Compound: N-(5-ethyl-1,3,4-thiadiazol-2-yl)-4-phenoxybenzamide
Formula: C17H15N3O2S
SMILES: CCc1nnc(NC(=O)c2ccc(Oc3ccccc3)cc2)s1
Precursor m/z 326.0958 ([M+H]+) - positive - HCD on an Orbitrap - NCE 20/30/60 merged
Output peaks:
115.054: 6; 141.070: 46; 169.065: 3; 197.060: 100; 326.096: 32
